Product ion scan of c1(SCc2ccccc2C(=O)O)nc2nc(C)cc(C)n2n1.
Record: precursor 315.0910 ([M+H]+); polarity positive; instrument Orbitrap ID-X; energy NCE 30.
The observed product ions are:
m/z	Relative intensity
181.0542	100.0
264.1005	66.8
297.0805	62.8
135.0440	24.2
149.0055	14.2
269.0856	5.0
149.0820	2.4
315.0908	2.3
